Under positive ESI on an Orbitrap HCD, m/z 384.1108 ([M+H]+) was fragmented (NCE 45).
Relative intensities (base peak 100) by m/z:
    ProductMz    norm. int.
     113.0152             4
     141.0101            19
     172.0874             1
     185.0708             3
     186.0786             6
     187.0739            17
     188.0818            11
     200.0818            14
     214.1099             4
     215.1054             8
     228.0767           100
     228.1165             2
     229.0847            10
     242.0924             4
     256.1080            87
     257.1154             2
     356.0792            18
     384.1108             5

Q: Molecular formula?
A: C20H18ClN3O3
Q: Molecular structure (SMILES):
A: CCOc1ccc(-c2cccc(NC(=O)COc3ccc(Cl)cc3)c2)nn1
